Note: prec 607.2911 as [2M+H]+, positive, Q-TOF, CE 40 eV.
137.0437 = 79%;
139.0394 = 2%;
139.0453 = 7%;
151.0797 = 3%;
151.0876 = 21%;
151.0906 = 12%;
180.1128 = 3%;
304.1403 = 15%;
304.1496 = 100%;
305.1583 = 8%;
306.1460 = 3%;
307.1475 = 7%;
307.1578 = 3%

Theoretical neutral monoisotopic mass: 303.1405
Based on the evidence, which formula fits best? C16H21N3OS
Which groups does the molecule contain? amide; thioether; benzene ring; pyrazole
What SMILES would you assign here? CSc1ccc(CNC(=O)c2c(C)n[nH]c2C(C)C)cc1
